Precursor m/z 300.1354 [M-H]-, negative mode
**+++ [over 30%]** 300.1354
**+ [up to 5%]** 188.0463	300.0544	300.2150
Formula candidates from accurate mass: C16H19N3O3 (+0.1 ppm), C8H21ClFN7O2 (-0.8 ppm), C8H23N5O5S (+2.3 ppm), C11H22F3N3OS (-3.0 ppm), C10H25Cl2N5O (-3.1 ppm); 14 CHNOPSFCl formulas within 5 ppm. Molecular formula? C16H19N3O3. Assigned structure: C(=O)(c1cc(-c2ccoc2)n[nH]1)N1CC(C2CCOCC2)C1. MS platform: Orbitrap ID-X. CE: 20% (normalized).
